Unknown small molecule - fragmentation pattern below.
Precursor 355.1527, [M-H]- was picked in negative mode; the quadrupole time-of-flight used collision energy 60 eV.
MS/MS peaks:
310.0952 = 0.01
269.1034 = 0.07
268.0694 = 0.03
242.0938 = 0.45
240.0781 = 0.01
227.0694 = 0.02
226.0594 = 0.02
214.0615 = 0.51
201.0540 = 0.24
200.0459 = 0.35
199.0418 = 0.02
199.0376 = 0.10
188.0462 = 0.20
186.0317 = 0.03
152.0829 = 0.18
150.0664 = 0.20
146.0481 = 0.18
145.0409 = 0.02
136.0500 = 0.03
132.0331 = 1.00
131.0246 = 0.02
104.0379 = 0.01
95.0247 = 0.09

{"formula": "C17H20N6O3", "name": "5-{4-[3-(dimethylamino)-1,2,4-oxadiazol-5-yl]piperidine-1-carbonyl}-2,3-dihydro-1H-1,3-benzodiazol-2-one", "smiles": "CN(C)c1noc(C2CCN(C(=O)c3ccc4[nH]c(=O)[nH]c4c3)CC2)n1"}
